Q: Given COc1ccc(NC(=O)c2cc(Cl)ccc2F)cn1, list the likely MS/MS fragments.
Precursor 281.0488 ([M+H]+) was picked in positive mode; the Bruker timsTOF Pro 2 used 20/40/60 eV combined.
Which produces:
108.984: 62 <C6H2Cl+>, 109.040: 31 <C5H5N2O+>, 126.055: 29, 128.990: 334 <C6H3ClF+>, 156.001: 33 <C7H4ClFN+>, 156.985: 895 <C7H3ClFO+>, 167.006: 35, 186.059: 61 <C11H7FN2+>, 194.017: 38, 249.023: 79 <C12H7ClFN2O+>, 266.026: 54 <C12H8ClFN2O2+>, 281.049: 999 <C13H11ClFN2O2+>.
